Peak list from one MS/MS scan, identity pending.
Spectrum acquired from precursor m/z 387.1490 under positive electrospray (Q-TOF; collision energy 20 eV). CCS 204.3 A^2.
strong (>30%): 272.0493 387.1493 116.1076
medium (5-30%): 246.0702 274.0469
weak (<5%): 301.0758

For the [M+H]+ case the neutral comes to 387.1490 - 1.0073 = 386.1417 Da.
Of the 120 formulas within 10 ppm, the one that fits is C19H22N4O3S (+1.2 ppm, RDBE 11).
Breaking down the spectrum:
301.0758 C14H13N4O2S+, loss of C5H10O
272.0493 C13H10N3O2S+, loss of C6H13NO
246.0702 C12H12N3OS+, loss of C7H11NO2
116.1076 C6H14NO+, loss of C13H9N3O2S
Portions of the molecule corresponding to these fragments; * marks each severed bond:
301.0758 *CNC(=O)Nc1nc(-c2ccc3c(c2)CCC(=O)N3)cs1
272.0493 *C(=O)Nc1nc(-c2ccc3c(c2)CCC(=O)N3)cs1
246.0702 *Nc1nc(-c2ccc3c(c2)CCC(=O)N3)cs1
116.1076 *NCC1(CC)COC1
Confirmed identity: 3-[(3-ethyloxetan-3-yl)methyl]-1-[4-(2-oxo-1,2,3,4-tetrahydroquinolin-6-yl)-1,3-thiazol-2-yl]urea, C19H22N4O3S, c1cc2c(cc1-c1csc(NC(=O)NCC3(CC)COC3)n1)CCC(=O)N2
